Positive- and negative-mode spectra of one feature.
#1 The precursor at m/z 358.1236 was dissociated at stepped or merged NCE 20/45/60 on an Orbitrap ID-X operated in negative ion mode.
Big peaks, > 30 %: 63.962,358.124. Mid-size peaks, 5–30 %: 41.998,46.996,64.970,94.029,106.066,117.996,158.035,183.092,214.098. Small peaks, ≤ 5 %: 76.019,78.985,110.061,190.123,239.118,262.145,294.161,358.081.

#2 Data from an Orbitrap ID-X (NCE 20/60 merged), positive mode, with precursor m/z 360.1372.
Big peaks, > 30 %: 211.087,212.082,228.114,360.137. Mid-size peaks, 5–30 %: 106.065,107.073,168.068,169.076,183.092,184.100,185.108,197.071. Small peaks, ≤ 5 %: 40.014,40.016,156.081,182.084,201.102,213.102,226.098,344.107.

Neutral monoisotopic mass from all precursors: 359.1309 from 358.1236 as [M-H]-, 359.1299 from 360.1372 as [M+H]+.
{"formula": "C18H21N3O3S", "fragments": "from the [M-H]- precursor, 214.098 C12H12N3O-, 183.092 C12H11N2-, 106.066 C7H8N-, 63.962 O2S-, 41.998 CNO-", "smiles": "c1cccc(N(C)c2ccc(C(=O)NC3CCS(=O)(=O)CC3)cn2)c1"}
